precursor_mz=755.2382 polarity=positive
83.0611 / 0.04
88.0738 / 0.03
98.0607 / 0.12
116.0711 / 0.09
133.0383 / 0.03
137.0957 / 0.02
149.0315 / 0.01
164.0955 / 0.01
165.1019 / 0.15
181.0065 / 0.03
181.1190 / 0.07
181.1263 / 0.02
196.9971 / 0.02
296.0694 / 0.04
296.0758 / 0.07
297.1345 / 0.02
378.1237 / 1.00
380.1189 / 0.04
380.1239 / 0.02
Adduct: [2M+H]+
Neutral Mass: 377.1158
Formula: C16H19N5O4S
Smiles: Cn1cc(C2OCCCC2NS(=O)(=O)c2ccc3[nH]c(=O)[nH]c3c2)cn1
Instrument: Bruker timsTOF Pro 2
Collision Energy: stepped 20/40/60 eV
Ccs: 231.5
